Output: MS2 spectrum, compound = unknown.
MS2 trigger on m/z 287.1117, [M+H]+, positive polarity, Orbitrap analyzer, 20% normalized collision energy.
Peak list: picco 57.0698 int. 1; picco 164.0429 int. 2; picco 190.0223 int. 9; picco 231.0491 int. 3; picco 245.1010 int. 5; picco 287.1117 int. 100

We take [M+H]+, so the intact neutral weighs 287.1117 - 1.0073 = 286.1044 Da.
18 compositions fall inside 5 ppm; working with C12H13F3N4O (+1.0 ppm; RDBE 7).
The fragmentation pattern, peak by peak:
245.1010 C10H12F3N4+, loss of C2H2O
190.0223 C6H3F3N3O+, loss of C6H11N
Fragment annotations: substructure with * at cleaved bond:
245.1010 *C(=NN(*)c1ccc(C(F)(F)F)nn1)C(C)CC
190.0223 *C(=O)N(*)c1ccc(C(F)(F)F)nn1
These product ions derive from CCC(C)C1=NN(c2ccc(C(F)(F)F)nn2)C(=O)C1, molecular formula C12H13F3N4O.
No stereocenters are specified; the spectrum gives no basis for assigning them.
